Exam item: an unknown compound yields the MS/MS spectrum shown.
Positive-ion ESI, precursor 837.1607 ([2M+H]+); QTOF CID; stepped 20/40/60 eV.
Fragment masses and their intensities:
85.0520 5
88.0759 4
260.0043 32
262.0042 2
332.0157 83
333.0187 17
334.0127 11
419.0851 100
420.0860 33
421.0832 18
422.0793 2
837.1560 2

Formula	C18H18N4O4S2
Smiles	O=C(Nc1cccc(-c2ccn[nH]2)c1)c1sccc1S(=O)(=O)N1CCOCC1
